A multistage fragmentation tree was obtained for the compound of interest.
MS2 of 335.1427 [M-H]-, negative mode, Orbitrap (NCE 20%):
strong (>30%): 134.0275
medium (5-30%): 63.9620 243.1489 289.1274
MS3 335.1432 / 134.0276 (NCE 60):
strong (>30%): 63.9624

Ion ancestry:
C17H23N2O3S-, minus C13H15NO gives C4H8NO2S-
1. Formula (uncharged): C17H24N2O3S
2. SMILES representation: O=C(NC(c1ccccc1)C1CCCC1)N1CCS(=O)(=O)CC1
